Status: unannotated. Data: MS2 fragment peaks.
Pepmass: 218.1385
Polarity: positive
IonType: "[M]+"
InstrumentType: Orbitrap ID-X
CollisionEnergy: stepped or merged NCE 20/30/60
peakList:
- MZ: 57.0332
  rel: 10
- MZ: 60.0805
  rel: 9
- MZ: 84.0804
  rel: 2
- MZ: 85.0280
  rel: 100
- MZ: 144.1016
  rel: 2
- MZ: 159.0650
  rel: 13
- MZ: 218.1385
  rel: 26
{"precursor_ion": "C10H20NO4+", "fragments": "159.0650 C7H11O4+; 85.0280 C4H5O2+; 60.0805 C3H10N+; 57.0332 C3H5O+", "neutral_losses": "C3H9N (trimethylamine) to 159.0650", "diagnostic_ions": "85.0280 = acylcarnitine marker, 60.0805 = protonated trimethylamine", "formula": "C10H20NO4+", "class": "Fatty acid esters", "np_class": "Fatty acids > Fatty esters", "groups": "carboxylic acid, ester, quaternary ammonium", "smiles": "CCC(=O)OC(CC(=O)O)C[N+](C)(C)C", "name": "Propionyl-L-Carnitine"}
